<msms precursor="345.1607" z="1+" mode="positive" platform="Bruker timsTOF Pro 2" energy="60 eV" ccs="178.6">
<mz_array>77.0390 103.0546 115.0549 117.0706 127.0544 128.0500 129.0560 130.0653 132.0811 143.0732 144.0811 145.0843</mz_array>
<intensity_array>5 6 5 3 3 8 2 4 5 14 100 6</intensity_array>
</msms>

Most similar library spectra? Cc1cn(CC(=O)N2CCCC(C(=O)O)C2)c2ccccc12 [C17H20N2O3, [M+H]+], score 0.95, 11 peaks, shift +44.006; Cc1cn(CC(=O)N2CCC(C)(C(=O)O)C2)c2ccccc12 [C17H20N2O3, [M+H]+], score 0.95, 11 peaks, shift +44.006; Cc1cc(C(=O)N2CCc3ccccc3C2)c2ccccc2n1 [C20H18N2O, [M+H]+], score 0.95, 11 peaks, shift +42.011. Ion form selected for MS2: [M+H-NH3]+. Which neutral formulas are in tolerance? C22H23N3O2 (+2.6 ppm), C14H27F4N3OS (-3.1 ppm), C17H29FNO4P (-5.1 ppm), C10H29FN7O2PS (-7.0 ppm), C11H25F2N5O6 (+7.4 ppm); 57 CHNOPSFCl formulas within 10 ppm. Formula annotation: C22H23N3O2. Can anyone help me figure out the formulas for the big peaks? 144.0811 C10H10N+, 143.0732 C10H9N+, 128.0500 C9H6N+, 115.0549 C9H7+, 103.0546 C8H7+. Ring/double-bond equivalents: 13. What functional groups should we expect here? amide; benzene ring; indole. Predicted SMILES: Cn1cc(CCC(=O)N2Cc3ccccc3CC2C(N)=O)c2ccccc21.
